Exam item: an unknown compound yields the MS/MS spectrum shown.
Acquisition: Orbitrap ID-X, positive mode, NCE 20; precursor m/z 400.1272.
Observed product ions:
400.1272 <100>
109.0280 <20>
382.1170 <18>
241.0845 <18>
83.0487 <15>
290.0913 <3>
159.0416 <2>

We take [M+H]+, so the intact neutral weighs 400.1272 - 1.0073 = 399.1199 Da.
Elemental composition C21H16F3N3O2 (+1.2 ppm, RDBE 14), picked from 77 formulas within 5 ppm.
Proposed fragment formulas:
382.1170 C21H15F3N3O+, loss of water (H2O)
109.0280 C6H5O2+, loss of C15H12F3N3
83.0487 C5H7O+, loss of C16H10F3N3O
Candidate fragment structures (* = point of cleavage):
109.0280 *C(=O)c1ccoc1C
83.0487 *c1ccoc1C
Spectrum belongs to NP-G2-044 (C21H16F3N3O2); structure given as Cc1occc1C(=O)Nc1nn(Cc2ccc(C(F)(F)F)cc2)c2ccccc12.
